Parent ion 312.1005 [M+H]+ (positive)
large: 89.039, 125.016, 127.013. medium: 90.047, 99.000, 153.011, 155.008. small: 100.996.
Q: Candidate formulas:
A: C15H18ClNO4 (+2.5 ppm), C17H9N7 (+4.1 ppm), C9H13N9O2S (+6.2 ppm), C8H15ClFN7O3 (+7.5 ppm); 49 CHNOPSFCl formulas within 10 ppm
Q: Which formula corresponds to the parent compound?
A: C15H18ClNO4
Q: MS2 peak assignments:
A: 153.011 C8H6ClO+; 125.016 C7H6Cl+; 89.039 C7H5+
Q: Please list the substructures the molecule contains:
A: carboxylic acid, amide, benzene ring, aryl chloride
Q: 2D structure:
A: Cc1cc(C(=O)NC(C(=O)O)C2CCOCC2)ccc1Cl
Q: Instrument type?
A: Bruker timsTOF Pro 2
Q: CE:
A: 60 eV
Q: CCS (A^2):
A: 170.5
